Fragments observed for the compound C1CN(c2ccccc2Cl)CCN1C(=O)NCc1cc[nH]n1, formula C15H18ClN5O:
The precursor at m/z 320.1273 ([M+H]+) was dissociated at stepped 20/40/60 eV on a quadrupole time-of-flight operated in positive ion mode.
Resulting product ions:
strong (>30%): 154.0424 [C8H9ClN+] 197.0845 [C10H14ClN2+]
medium (5-30%): 81.0447 [C4H5N2+] 118.0657 [C8H8N+] 119.0733 [C8H9N+] 124.0508 [C5H6N3O+] 223.0632 [C11H12ClN2O+]
weak (<5%): 91.0545 117.0580 [C8H7N+] 138.0108 [C7H5ClN+] 181.0538 [C9H10ClN2+] 194.0612 195.0686 [C10H12ClN2+]
